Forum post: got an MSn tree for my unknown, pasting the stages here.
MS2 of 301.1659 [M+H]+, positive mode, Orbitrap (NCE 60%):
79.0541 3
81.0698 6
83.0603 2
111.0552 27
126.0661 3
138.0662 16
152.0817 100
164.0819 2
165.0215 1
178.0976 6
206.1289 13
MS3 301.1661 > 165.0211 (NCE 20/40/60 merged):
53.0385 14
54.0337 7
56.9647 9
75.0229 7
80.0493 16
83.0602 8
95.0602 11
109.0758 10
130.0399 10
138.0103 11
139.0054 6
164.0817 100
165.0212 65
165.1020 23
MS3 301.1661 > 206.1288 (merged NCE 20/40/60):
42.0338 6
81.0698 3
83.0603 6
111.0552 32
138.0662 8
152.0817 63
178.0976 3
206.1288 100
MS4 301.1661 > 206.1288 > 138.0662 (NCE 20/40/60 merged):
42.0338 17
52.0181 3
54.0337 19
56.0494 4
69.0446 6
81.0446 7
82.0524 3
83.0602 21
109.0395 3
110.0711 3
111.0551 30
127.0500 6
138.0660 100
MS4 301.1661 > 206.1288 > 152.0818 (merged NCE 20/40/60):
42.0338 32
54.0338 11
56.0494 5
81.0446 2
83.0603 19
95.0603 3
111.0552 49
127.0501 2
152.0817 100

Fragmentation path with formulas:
C16H21N4O2+ -(C5H5NO)-> C11H16N3O+ -(C5H8)-> C6H8N3O+
C16H21N4O2+ -(C5H5NO)-> C11H16N3O+ -(C4H6)-> C7H10N3O+
Which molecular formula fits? C16H20N4O2. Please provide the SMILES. Cn1ccnc(N2CCCC(COc3ccncc3)C2)c1=O.
